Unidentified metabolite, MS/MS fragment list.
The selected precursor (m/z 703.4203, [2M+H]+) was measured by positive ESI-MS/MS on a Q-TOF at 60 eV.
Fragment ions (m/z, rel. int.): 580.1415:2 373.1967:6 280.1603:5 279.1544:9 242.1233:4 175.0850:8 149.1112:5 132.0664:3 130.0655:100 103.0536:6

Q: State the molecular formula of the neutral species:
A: C20H25N5O
Q: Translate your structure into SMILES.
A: Cc1nn(C)c(C)c1C1C(NCc2cccc3[nH]ccc23)CC(=O)N1C
